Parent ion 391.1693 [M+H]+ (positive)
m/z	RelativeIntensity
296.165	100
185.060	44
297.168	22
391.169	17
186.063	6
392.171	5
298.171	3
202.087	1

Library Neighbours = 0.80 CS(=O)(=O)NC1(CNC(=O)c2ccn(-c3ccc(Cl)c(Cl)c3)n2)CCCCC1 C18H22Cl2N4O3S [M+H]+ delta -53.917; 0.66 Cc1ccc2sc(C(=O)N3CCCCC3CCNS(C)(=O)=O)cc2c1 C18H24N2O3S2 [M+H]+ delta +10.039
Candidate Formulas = C16H29ClF2O6 (-0.1 ppm), C20H26N2O4S (+1.8 ppm), C11H27ClN6O7 (-2.4 ppm), C12H31ClN6O2S2 (-4.7 ppm), C12H27FN4O7S (+9.2 ppm); 117 CHNOPSFCl formulas within 10 ppm
Formula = C20H26N2O4S
Fragments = 296.165 C19H22NO2+, 185.060 C12H9O2+
Rdbe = 9
Smiles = COc1cc2ccccc2cc1C(=O)NCC1(NS(C)(=O)=O)CCCCC1
Name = N-[(1-methanesulfonamidocyclohexyl)methyl]-3-methoxynaphthalene-2-carboxamide
Instrument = Bruker timsTOF Pro 2
Collision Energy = 20 eV
Ccs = 192.6
